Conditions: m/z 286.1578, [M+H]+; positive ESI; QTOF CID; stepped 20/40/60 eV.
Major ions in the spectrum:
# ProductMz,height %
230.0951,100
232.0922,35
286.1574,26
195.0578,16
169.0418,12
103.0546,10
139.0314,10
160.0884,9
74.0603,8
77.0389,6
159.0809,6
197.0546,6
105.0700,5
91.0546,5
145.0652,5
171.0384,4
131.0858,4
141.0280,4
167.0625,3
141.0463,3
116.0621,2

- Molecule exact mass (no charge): 285.1496
- Precursor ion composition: C15H25ClNO2+
- Identify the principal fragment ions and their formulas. 230.0951 C11H17ClNO2+; 195.0578 C11H12ClO+; 169.0418 C9H10ClO+; 139.0314 C8H8Cl+; 103.0546 C8H7+
- Give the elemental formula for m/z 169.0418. C9H10ClO+
- Parent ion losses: C4H8 (butene) to 230.0951
- Which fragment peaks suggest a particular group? 77.0389 = phenyl
- Top-ranked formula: C15H24ClNO2
- Ring/double-bond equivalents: 4
- Structural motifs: alcohol, secondary amine, benzene ring, aryl chloride
- Elucidated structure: Cc1cc(OCC(O)CNC(C)(C)C)cc(C)c1Cl
